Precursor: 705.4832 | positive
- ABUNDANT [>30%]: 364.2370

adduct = [2M+Na]+
formula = C21H31N3O
fragments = 364.2370 C21H31N3NaO+
instrument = Bruker timsTOF Pro 2
collision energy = stepped 20/40/60 eV
ccs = 255.6
